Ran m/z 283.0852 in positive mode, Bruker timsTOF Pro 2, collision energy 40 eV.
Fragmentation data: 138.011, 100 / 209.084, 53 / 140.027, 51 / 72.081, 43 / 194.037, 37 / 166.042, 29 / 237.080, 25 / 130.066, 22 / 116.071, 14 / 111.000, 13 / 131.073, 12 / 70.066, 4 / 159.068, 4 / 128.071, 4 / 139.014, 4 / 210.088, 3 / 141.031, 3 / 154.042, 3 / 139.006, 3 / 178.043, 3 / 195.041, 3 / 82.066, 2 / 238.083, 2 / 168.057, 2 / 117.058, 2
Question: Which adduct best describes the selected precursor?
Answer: [M+H]+
Question: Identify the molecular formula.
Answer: C13H15ClN2O3
Question: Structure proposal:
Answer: CN(CC(=O)O)C1CCN(c2ccccc2Cl)C1=O
